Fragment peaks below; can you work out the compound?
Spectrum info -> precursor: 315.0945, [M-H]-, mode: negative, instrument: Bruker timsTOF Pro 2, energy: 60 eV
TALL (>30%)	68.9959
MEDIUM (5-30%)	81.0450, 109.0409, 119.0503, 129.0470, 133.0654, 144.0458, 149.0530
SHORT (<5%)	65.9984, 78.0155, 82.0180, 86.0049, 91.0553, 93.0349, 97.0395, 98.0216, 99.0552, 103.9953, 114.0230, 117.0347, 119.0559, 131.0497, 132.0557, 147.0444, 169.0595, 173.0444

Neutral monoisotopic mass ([M-H]-): 315.0945 + 1.0073 = 316.1018 Da
62 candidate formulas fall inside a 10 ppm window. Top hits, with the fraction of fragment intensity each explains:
C7H12F4N8O2 -0.5 ppm, 99%
C8H16F3N6O2P -2.1 ppm, 97%
C12H14F6N2O +2.4 ppm, 94%
C10H11F3N8O +3.1 ppm, 100%
C14H15F3N2O3 -5.4 ppm, 100%
Fragment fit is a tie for C14H15F3N2O3 and C10H11F3N8O. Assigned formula C14H15F3N2O3 (-5.4 ppm, RDBE 7).
Explaining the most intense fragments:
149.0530 C5H7F2N2O-, loss of C9H7FO2
144.0458 C9H6NO-, loss of C5H8F3NO2
133.0654 C9H9O-, loss of C5H5F3N2O2
129.0470 C5H6FN2O-, loss of C9H8F2O2
119.0503 C8H7O-, loss of C6H7F3N2O2
117.0347 C8H5O-, loss of C6H9F3N2O2
109.0409 C5H5N2O-, loss of C9H9F3O2
81.0450 C4H5N2-, loss of C10H9F3O3
68.9959 CF3-, loss of C13H14N2O3
These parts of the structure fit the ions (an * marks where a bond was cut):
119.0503 *C1COc2ccccc21
117.0347 *C1COc2ccccc21
68.9959 *C(F)(F)F
Note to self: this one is CN(CC(=O)NCC(F)(F)F)C(=O)C1COc2ccccc21, C14H15F3N2O3.
